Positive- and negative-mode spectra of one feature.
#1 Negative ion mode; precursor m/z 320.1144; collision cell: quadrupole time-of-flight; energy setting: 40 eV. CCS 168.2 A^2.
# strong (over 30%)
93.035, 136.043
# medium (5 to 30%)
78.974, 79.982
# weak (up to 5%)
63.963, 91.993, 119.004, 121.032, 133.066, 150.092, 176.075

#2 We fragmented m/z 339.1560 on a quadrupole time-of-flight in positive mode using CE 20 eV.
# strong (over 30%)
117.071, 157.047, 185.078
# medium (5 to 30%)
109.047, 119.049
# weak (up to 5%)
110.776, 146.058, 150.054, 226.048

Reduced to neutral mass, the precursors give 321.1217 from 320.1144 as [M-H]-; 321.1222 from 339.1560 as [M+NH4]+.
Molecular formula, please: C14H21F2NO3S. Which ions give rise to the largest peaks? from the [M-H]- precursor, 176.075 C7H14NO2S-; 136.043 C4H10NO2S-; 93.035 C6H5O-; 79.982 H2NO2S-; 78.974 HNO2S-. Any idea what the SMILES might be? CCCCS(=O)(=O)NC(CC)c1ccccc1OC(F)F.
